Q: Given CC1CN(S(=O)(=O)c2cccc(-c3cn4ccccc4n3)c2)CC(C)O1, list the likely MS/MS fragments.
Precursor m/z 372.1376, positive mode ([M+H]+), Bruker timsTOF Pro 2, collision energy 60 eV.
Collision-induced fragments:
+++, over 30%: 193.077 / 194.084 | ++, 5 to 30%: 78.035 / 168.072 / 192.069 | +, up to 5%: 166.066 / 167.073 / 275.050
CCS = 198.2
